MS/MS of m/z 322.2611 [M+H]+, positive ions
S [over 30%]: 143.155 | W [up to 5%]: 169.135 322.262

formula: C17H31N5O
smiles: CCCN1CCCN(C(=O)Nc2c(C)nn(C(C)C)c2C)CC1
instrument: Bruker timsTOF Pro 2
collision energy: 20 eV
ccs: 182.9
